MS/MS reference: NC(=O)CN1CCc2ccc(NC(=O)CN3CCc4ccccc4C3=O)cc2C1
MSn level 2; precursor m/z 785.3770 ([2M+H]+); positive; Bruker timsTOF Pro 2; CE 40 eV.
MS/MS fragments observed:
# High (30-100%)
188.0715 [C11H10NO2+], 393.1923 [C22H25N4O3+]
# Mid (5-30%)
206.1290 [C11H16N3O+], 160.0755 [C10H10NO+]
# Low (0-5%)
348.1712 [C21H22N3O2+]
Collision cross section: 269.6
